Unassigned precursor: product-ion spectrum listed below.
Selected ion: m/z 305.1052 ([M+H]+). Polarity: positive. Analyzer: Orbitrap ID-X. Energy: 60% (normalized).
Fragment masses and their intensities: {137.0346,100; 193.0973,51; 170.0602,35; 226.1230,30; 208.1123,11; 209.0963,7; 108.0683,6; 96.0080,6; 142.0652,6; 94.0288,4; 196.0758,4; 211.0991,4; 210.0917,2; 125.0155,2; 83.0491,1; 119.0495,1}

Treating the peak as [M+H]+ leaves a neutral of 305.1052 - 1.0073 = 304.0979 Da.
Within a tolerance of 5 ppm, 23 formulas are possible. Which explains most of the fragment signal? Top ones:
C16H17ClN2O2 +0.2 ppm, 100%
C15H17N2O3P +0.8 ppm, 100%
C11H14F2N4O4 -1.3 ppm, 85%
C14H13FN4O3 +2.5 ppm, 88%
C12H18FN2O4P -3.0 ppm, 84%
Candidates C16H17ClN2O2 and C15H17N2O3P share identical fragment coverage; final call C16H17ClN2O2 (+0.2 ppm, RDBE 9).
Going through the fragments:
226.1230 C15H16NO+, loss of CH2ClNO
209.0963 C15H13O+, loss of CH5ClN2O
208.1123 C15H14N+, loss of CH4ClNO2
193.0973 C10H13N2O2+, loss of C6H5Cl
170.0602 C11H8NO+, loss of C5H10ClNO
142.0652 C10H8N+, loss of C6H10ClNO2
137.0346 C6H5N2O2+, loss of C10H13Cl
108.0683 C6H8N2+, loss of C10H10ClO2
96.0080 C4H2NO2+, loss of C12H16ClN
Portions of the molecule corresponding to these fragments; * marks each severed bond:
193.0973 *C1NC(=O)NC2=C1C(=O)CC(C)(C)C2
The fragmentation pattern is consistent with CC1(C)CC(=O)C2=C(C1)NC(=O)NC2c1ccccc1Cl, formula C16H17ClN2O2.
